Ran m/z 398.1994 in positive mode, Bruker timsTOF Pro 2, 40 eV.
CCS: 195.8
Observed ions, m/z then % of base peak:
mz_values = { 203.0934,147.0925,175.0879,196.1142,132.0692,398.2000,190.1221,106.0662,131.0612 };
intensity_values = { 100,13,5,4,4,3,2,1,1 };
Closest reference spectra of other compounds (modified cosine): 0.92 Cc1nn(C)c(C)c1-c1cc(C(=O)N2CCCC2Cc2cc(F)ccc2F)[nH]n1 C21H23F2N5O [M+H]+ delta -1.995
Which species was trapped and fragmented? [M+H]+
Exact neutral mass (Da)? 397.1914
Identify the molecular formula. C21H24FN5O2
Annotate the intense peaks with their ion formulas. 196.1142 C11H15FNO+
rdbe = 12
Which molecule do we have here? 5-{2-[(4-fluorophenoxy)methyl]pyrrolidine-1-carbonyl}-1',3',5'-trimethyl-1H,1'H-3,4'-bipyrazole
Propose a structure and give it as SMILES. C(=O)(c1cc(-c2c(C)nn(C)c2C)n[nH]1)N1CCCC1COc1ccc(F)cc1
